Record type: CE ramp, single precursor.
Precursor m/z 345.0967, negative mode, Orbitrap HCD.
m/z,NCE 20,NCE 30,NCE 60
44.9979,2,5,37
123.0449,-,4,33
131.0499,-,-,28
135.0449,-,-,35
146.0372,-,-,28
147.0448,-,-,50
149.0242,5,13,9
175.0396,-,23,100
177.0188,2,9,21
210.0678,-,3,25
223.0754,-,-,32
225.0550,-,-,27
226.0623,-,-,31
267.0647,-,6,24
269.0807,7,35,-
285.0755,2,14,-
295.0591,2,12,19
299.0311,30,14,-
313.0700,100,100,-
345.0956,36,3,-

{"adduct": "[M-H]-", "fragments": "313.0700 C17H13O6-, 295.0591 C17H11O5-, 285.0755 C16H13O5-, 269.0807 C16H13O4-, 267.0647 C16H11O4-, 226.0623 C14H10O3-, 225.0550 C14H9O3-, 223.0754 C15H11O2-", "formula": "C18H18O7", "smiles": "COCc1c(O)cc(C)cc1Oc1c(C)c2c(c(O)c1O)C(=O)OC2"}
